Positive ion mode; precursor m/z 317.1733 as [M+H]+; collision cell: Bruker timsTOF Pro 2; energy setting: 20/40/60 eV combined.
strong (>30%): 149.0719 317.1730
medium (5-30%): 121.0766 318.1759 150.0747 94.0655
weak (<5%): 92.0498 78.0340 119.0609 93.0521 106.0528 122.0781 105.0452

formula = C15H20N6O2
smiles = CN(C)c1ccncc1C(=O)NCC1CCOC1c1ncn[nH]1
